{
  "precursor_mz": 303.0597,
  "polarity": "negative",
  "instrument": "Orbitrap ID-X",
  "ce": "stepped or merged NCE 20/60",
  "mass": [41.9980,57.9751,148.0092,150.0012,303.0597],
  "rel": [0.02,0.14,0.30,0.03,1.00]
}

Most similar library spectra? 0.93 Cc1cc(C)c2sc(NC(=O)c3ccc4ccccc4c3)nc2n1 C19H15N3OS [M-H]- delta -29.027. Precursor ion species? [M-H]-. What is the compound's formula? C18H12N2OS. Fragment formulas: 148.0092 C7H4N2S-. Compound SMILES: c1cc2ccccc2cc1C(=O)Nc1nc2ccccc2s1.
